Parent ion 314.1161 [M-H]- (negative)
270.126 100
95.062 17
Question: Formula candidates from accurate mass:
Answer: C12H24F2NO2PS (+0.1 ppm), C8H22ClN7O2S (-3.3 ppm), C16H17N3O4 (+4.7 ppm), C13H27ClFNS2 (-7.5 ppm), C10H18N7O3P (+7.9 ppm); 42 CHNOPSFCl formulas within 10 ppm
Question: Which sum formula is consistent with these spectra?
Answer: C16H17N3O4
Question: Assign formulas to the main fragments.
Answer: 270.126 C15H16N3O2-, 95.062 C5H7N2-
Question: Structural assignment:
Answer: C(=O)(O)C(NC(=O)c1cc(CC)[nH]n1)c1ccc2c(c1)CCO2
Question: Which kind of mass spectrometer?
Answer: Bruker timsTOF Pro 2
Question: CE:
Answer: stepped 20/40 eV
Question: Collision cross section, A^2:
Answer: 185.6
